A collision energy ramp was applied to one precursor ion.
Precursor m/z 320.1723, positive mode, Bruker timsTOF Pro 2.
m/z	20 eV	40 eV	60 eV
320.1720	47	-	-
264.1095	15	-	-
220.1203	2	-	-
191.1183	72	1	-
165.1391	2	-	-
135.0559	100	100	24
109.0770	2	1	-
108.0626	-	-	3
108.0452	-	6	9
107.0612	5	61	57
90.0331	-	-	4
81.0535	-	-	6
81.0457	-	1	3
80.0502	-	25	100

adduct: [M+H]+
fragments: 264.1095 C11H14N5O3+; 191.1183 C11H15N2O+; 135.0559 C7H7N2O+; 107.0612 C6H7N2+
formula: C15H21N5O3
smiles: CCC(C)n1ncc(C(=O)N(C)Cc2noc(O)n2)c1C1CC1
